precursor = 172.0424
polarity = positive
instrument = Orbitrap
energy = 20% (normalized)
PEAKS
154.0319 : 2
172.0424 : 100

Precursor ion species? [M+H]+
Monoisotopic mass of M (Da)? 171.0354
Which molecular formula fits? C7H9NO2S
Determine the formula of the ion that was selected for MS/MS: C7H10NO2S+
Present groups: carboxylic acid; thiazole
Can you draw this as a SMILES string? CC(C)c1csc(C(=O)O)n1
What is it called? 4-ISOPROPYLTHIAZOLE-2-CARBOXYLIC ACID
